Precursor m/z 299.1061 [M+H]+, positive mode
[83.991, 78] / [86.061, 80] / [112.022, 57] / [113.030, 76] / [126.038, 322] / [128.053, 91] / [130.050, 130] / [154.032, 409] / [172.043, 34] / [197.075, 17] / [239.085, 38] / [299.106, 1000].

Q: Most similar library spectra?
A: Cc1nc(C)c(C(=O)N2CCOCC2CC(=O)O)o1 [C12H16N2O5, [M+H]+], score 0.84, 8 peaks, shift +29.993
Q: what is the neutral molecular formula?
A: C13H18N2O4S
Q: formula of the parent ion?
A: C13H19N2O4S+
Q: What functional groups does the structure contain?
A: carboxylic acid, amide, morpholine, thiazole
Q: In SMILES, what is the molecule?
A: CC(C)c1ncc(C(=O)N2CCOCC2CC(=O)O)s1
Q: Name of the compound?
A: 2-{4-[2-(propan-2-yl)-1,3-thiazole-5-carbonyl]morpholin-3-yl}acetic acid
Q: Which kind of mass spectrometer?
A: Bruker timsTOF Pro 2
Q: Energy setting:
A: 20/40/60 eV combined
Q: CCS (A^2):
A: 168.9
